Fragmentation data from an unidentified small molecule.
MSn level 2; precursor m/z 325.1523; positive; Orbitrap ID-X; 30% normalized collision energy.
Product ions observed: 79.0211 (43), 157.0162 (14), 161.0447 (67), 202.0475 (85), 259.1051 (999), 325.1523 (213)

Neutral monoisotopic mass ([M+Na]+): 325.1523 - 22.9892 = 302.1631 Da
Within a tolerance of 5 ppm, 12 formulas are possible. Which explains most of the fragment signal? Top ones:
C17H22N2O3 +0.1 ppm, 96%
C8H24FN6O3P -0.2 ppm, 95%
C15H24F2N2S +0.8 ppm, 90%
C12H25F3N2OS -2.9 ppm, 86%
C12H23ClN6O +3.0 ppm, 84%
Fragment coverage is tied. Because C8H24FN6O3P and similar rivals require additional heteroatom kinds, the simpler C17H22N2O3 is chosen (+0.1 ppm; RDBE 8).
Peak-by-peak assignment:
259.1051 C12H16N2NaO3+, loss of C5H6
202.0475 C9H9NNaO3+, loss of C8H13N
161.0447 C7H8NNaO2+, loss of C10H14NO
Give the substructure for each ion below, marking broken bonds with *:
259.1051 *CC(*)CNC(=O)Cn1cc(OC)c(=O)cc1C
202.0475 *C(=O)Cn1cc(OC)c(=O)cc1C
161.0447 *n1cc(OC)c(=O)cc1C
Structure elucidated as C12C=CC(C1)C(CNC(=O)Cn1cc(OC)c(=O)cc1C)C2; its formula is C17H22N2O3.
